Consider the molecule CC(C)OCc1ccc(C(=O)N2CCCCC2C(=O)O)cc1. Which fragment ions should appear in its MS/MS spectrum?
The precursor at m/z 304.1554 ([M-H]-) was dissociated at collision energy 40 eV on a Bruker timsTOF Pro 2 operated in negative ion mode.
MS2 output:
- Strong (30-100%): 198.0929 [C13H12NO-]	149.0980 [C10H13O-]	110.0615 [C6H8NO-]
- Medium (5-30%): 258.1496 [C16H20NO2-]	200.1084 [C13H14NO-]	186.0943	172.1124 [C12H14N-]	170.0608 [C11H8NO-]
- Weak (0-5%): 170.0974 [C12H12N-]	108.0451 [C6H6NO-]
CCS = 183.0
